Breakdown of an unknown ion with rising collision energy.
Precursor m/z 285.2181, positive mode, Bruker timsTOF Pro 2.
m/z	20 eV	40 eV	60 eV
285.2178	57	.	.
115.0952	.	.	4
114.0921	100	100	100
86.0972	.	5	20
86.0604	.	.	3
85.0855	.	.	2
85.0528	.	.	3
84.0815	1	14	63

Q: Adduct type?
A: [M+H]+
Q: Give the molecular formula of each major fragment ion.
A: 114.0921 C6H12NO+, 86.0972 C5H12N+, 84.0815 C5H10N+
Q: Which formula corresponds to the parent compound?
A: C15H28N2O3
Q: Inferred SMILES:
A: CCN1CCOCC1C(=O)NCC1CC(C)OC(C)C1
